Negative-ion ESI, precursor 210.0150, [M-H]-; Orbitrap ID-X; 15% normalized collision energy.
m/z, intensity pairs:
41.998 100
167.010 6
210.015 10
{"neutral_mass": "211.0229", "candidate_formulas": "C10H10ClNS (+0.1 ppm), C7H5N3O5 (-3.1 ppm), C6H11FNO2PS (-4.4 ppm); 5 CHNOPSFCl formulas within 5 ppm", "formula": "C7H5N3O5", "fragments": "167.010 C6H3N2O4-, 41.998 CNO-", "class": "Nitrobenzenes", "groups": "amide, nitro, benzene ring", "smiles": "[O-][N+](=O)c1cc(C(N)=O)cc([N+](=O)[O-])c1", "name": "3,5-Dinitrobenzamide"}
